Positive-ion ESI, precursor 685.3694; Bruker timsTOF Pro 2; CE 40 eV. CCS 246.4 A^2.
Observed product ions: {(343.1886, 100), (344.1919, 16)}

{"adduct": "[2M+H]+", "formula": "C17H22N6O2", "precursor_ion": "C34H45N12O4+", "fragments": "343.1886 C17H23N6O2+"}
